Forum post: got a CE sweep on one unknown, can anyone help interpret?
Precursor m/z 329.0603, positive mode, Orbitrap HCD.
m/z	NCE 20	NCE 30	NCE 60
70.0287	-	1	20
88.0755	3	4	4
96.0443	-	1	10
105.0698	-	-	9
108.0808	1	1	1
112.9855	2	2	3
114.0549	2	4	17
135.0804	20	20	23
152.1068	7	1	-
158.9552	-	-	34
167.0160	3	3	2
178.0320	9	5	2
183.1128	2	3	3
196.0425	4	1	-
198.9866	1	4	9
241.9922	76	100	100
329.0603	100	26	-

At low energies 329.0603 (C12H18BrN4O2+) dominates the spectrum; 241.9922 (C8H9BrN3O+) does so at high energies.
- Precursor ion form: [M+H]+
- Key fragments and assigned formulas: 241.9922 C8H9BrN3O+, 158.9552 C4H4BrN2+, 114.0549 C5H8NO2+, 70.0287 C3H4NO+
- Based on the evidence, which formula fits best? C12H17BrN4O2
- In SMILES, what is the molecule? O=C(N1CCOCC1)N1CC(Cn2cc(Br)cn2)C1
